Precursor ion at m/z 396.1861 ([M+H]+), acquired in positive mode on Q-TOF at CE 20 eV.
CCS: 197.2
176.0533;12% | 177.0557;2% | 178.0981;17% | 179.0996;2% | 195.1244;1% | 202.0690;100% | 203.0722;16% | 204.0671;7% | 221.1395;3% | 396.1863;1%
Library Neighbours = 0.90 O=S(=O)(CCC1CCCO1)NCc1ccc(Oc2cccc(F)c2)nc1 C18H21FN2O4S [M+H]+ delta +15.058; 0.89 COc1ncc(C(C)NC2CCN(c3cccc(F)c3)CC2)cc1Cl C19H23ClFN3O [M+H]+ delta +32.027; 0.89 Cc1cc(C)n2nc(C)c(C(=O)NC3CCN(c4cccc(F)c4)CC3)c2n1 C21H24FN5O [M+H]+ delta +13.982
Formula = C21H25N5OS
Fragments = 202.0690 C12H12NS+; 178.0981 C9H12N3O+; 176.0533 C10H10NS+
Groups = urea; benzene ring; piperidine; pyrazole; thiazole
Smiles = Cc1nc(-c2ccccc2)sc1C(C)NC(=O)N1CCC(c2ccn[nH]2)CC1
